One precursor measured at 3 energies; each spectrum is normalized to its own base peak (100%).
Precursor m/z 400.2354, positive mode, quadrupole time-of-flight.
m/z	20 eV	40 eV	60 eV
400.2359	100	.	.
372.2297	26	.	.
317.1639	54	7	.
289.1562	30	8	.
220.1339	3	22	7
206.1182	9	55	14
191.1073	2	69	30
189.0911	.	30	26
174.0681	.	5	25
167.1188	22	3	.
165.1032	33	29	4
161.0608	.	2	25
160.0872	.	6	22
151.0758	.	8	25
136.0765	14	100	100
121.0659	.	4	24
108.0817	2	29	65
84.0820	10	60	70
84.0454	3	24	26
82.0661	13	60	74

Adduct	[M+H]+
Fragments	206.1182 C12H16NO2+, 191.1073 C12H15O2+, 189.0911 C12H13O2+, 174.0681 C9H8N3O+, 161.0608 C10H9O2+, 160.0872 C9H10N3+, 151.0758 C9H11O2+, 121.0659 C8H9O+
Formula	C21H29N5O3
Smiles	COc1cc(OC)cc(C2CCN(C(=O)c3nnn(C4CCNCC4)c3C)C2)c1
